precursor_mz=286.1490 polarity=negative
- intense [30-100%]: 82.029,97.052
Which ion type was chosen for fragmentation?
[M-H]-
Monoisotopic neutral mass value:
287.1558
Possible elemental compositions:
C14H23ClFN3 (-0.6 ppm), C12H19F2N5O (+1.8 ppm), C12H22FN5S (-6.0 ppm), C7H22FN7O2S (+8.0 ppm); 11 CHNOPSFCl formulas within 10 ppm
Formula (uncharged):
C12H19F2N5O
Fragment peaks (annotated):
97.052 C3H5N4-; 82.029 C4H4NO-
What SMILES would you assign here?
Cn1nncc1NC(=O)NCCC1CCC(F)(F)CC1
Instrument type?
Bruker timsTOF Pro 2
CE:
60 eV
CCS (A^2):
169.4
